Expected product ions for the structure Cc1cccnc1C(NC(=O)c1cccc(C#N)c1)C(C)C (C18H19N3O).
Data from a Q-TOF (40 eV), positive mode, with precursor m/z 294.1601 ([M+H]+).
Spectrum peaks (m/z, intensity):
strong (>30%): 148.112 [C10H14N+] 107.073 [C7H9N+]
medium (5-30%): 106.065 [C7H8N+] 118.065 133.089 [C9H11N+] 132.081 [C9H10N+] 120.081 130.029 [C8H4NO+]
weak (<5%): 92.050 [C6H6N+] 79.055 [C6H7+] 102.034 [C7H4N+]
CCS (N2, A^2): 175.7
